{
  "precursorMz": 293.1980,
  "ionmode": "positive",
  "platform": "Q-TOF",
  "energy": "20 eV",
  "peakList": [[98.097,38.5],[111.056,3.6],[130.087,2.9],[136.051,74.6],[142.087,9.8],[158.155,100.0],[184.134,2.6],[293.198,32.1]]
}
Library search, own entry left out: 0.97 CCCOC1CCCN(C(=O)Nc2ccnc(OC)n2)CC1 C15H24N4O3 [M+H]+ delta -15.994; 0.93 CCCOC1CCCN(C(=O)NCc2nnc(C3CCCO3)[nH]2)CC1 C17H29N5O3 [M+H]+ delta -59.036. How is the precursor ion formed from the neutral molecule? [M+H]+. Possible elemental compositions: C15H24N4O2 (+2.7 ppm), C10H25ClN8 (+5.7 ppm), C10H22F2N8 (-9.7 ppm); 11 CHNOPSFCl formulas within 10 ppm. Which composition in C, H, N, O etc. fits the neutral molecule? C15H24N4O2. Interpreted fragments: 158.155 C9H20NO+, 142.087 C7H12NO2+, 136.051 C6H6N3O+, 111.056 C5H7N2O+, 98.097 C6H12N+. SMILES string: CCCOC1CCCN(C(=O)Nc2ccnc(C)n2)CC1.
